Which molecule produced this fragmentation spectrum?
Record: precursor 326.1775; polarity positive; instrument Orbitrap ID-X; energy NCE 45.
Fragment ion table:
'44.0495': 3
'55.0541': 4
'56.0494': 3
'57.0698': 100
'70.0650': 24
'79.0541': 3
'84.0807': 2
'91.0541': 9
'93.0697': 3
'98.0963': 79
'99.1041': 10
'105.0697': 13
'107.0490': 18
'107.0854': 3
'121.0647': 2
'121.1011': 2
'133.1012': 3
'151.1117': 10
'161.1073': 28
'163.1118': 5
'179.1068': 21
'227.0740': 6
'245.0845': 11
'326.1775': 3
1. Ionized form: [M+H]+
2. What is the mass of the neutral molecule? 325.1712
3. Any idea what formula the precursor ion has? C17H28NO3S+
4. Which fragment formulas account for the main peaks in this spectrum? 98.0963 C6H12N+, 70.0650 C4H8N+, 57.0698 C4H9+
5. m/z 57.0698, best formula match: C4H9+
6. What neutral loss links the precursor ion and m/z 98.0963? C11H16O3S
7. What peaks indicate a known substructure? 57.0698 = butyl cation
8. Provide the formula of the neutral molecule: C17H27NO3S
9. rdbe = 5
10. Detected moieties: methoxy; sulfonamide; benzene ring
11. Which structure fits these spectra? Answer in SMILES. COc1ccc(S(=O)(=O)N2CCCCCC2)cc1C(C)(C)C
